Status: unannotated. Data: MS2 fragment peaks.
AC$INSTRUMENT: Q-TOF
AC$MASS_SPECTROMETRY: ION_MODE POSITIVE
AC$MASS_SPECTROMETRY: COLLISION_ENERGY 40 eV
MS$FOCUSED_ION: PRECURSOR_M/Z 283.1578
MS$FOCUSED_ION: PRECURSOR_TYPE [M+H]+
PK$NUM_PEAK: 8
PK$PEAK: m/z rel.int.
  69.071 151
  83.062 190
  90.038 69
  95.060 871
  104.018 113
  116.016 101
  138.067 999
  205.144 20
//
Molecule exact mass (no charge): 282.1514. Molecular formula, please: C13H22N4OS. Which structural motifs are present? urea, thioether, pyrazole. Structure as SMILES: CC(C)C1CN(C(=O)NCc2cnn(C)c2)CCS1.
